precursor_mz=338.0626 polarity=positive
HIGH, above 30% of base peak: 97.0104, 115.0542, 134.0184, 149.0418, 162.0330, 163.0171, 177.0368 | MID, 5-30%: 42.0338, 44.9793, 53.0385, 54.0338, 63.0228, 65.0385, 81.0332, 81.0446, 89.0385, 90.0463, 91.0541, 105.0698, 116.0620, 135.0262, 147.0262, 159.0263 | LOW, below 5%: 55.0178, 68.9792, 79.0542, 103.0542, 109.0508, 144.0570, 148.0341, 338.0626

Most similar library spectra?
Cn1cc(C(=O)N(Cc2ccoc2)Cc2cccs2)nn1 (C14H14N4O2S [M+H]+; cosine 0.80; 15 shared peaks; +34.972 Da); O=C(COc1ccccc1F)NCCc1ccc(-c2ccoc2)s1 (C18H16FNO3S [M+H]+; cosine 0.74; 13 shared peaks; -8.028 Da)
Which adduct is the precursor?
[M+H]+
Formulas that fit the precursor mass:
C14H15N3O3S2 (-0.5 ppm), C19H9F2NO3 (+0.8 ppm), C16H10F3NO4 (-2.6 ppm), C10H18ClF2NO5S (-2.7 ppm), C7H18ClFN5O3PS (+3.8 ppm); 50 CHNOPSFCl formulas within 5 ppm
Best-fit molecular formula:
C14H15N3O3S2
Elemental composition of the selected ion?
C14H16N3O3S2+
Annotate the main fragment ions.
177.0368 C10H9OS+; 162.0330 C4H8N3O2S+; 97.0104 C5H5S+
How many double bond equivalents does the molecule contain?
9
Structural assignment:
Cn1cnc(S(=O)(=O)N(Cc2ccoc2)Cc2cccs2)c1
Instrument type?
Orbitrap ID-X, MSn scans merged into one pseudo-MS2
Collision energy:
stepped or merged NCE 15/20/40/60
